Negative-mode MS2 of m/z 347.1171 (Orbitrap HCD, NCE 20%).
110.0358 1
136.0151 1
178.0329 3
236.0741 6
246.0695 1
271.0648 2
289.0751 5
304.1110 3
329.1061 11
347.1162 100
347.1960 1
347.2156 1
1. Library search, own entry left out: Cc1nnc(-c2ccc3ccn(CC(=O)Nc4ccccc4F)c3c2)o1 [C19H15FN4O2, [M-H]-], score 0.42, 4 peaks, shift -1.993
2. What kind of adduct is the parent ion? [M-H]-
3. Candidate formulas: C9H23ClFN6O3P (+0.6 ppm), C9H25N4O6PS (+3.3 ppm), C16H20N4O3S (-3.5 ppm), C16H26ClO4P (-3.9 ppm), C13H21ClF4N2O2 (+4.6 ppm); 42 CHNOPSFCl formulas within 5 ppm
4. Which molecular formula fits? C16H20N4O3S
5. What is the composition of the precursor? C16H19N4O3S-
6. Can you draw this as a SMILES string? CC1(C)Cc2c(sc(NC(=O)c3ccn[nH]3)c2C(N)=O)C(C)(C)O1
